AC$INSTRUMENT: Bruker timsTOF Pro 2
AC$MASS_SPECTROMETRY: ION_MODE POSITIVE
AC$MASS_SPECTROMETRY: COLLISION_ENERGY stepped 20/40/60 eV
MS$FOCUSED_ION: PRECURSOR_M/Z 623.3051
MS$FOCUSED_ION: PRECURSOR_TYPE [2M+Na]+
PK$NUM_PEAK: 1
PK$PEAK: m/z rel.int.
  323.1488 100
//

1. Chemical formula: C16H20N4O2
2. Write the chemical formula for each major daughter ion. 323.1488 C16H20N4NaO2+
